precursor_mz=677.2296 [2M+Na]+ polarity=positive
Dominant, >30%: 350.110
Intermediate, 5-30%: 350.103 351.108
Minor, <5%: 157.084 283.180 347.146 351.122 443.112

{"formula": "C15H16F3N3O2", "precursor_ion": "C30H32F6N6NaO4+", "instrument": "Bruker timsTOF Pro 2", "collision_energy": "40 eV", "ccs": "246.8"}
